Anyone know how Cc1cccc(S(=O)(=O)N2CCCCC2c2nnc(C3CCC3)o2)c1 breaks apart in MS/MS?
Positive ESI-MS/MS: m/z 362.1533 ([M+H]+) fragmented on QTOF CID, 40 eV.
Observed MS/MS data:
tall (over 30%): 91.0548 [C7H7+] / 155.0164 [C7H7O2S+] / 238.0902 [C12H16NO2S+] | short (up to 5%): 125.0715 [C6H9N2O+]
CCS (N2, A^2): 187.1
